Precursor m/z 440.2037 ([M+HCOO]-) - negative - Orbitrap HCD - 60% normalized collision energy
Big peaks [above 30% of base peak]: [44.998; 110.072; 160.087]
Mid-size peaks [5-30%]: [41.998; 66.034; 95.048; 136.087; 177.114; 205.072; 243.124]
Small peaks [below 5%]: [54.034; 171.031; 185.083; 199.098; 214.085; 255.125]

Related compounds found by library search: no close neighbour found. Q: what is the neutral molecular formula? C20H25N7O2. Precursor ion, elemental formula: C21H26N7O4-. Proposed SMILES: c1(C)cc(N2CCCC(NC(=O)c3cnc4c(cnn4C(C)C)c3)C2=O)n(C)n1.
